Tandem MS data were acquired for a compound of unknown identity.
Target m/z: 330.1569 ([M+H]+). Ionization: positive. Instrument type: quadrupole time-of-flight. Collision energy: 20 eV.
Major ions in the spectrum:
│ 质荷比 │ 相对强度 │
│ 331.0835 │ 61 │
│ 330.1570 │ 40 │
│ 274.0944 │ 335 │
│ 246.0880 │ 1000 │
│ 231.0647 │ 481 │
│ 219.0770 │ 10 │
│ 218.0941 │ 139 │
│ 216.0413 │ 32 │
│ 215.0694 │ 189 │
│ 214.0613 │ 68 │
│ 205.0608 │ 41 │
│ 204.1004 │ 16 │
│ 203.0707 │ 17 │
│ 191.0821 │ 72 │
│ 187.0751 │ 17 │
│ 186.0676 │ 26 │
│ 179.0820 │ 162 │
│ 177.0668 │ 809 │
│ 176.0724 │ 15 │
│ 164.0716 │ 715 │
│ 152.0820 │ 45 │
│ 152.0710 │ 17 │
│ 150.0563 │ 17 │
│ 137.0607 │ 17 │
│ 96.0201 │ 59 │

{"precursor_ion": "C16H20N5O3+", "neutral_losses": "C4H8 (butene) to 274.0944", "formula": "C16H19N5O3", "smiles": "COc1ccc(-c2noc(-c3cn(C(C)(C)C)nn3)n2)c(OC)c1"}
